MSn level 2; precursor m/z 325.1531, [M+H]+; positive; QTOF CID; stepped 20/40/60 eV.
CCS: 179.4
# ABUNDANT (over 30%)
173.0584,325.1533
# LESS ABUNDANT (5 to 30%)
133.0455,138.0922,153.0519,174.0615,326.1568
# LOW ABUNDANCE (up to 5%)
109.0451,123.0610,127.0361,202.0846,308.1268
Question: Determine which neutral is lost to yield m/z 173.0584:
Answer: C8H12N2O
Question: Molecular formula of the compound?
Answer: C17H19F3N2O
Question: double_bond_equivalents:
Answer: 8
Question: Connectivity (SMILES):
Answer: Cc1cc(C(F)(F)F)ccc1CNCc1noc2c1CCCC2
